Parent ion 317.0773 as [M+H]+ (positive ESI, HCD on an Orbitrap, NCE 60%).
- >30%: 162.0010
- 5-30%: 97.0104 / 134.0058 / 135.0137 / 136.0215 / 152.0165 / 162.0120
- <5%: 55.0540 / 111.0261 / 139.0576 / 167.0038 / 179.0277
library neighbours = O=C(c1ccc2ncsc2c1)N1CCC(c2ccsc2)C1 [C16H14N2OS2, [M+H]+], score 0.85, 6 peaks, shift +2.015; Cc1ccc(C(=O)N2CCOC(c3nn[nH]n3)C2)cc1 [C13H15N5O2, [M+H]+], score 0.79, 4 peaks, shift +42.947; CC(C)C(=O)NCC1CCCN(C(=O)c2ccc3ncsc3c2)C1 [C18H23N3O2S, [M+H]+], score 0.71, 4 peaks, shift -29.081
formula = C16H16N2OS2
rdbe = 10
groups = amide; benzene ring; thiophene; thiazole
smiles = CC(C)(CNC(=O)c1ccc2ncsc2c1)c1ccsc1
